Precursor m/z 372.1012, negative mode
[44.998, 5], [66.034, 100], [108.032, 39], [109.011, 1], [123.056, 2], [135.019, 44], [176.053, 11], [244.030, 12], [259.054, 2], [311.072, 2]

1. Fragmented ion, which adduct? [M+HCOO]-
2. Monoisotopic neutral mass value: 327.1041
3. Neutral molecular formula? C17H17N3O2S
4. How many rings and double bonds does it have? 11
5. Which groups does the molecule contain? amide; methoxy; pyridine; thiophene
6. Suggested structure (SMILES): COc1ccc(NC(=O)CC(c2ccsc2)n2cccc2)cn1
7. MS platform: Orbitrap ID-X
8. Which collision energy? 60% (normalized)
